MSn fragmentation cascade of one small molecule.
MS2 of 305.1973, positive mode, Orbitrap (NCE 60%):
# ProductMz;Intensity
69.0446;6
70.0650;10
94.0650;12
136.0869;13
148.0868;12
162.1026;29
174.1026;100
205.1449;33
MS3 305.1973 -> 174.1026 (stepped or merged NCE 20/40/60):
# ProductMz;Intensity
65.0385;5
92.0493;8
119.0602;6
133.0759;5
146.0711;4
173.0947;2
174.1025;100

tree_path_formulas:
C16H25N4O2+ -(C6H13NO2)-> C10H12N3+
Question: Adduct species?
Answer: [M+H]+
Question: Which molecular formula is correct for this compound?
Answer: C16H24N4O2
Question: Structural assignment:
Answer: CN(C(=O)OC(C)(C)C)C1CN(c2cc3c(nn2)CCC3)C1
